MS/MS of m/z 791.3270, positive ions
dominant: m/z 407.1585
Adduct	[2M+Na]+
Formula	C21H24N2O5
Fragments	407.1585 C21H24N2NaO5+
Instrument	Bruker timsTOF Pro 2
Collision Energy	40 eV
Ccs	270.6
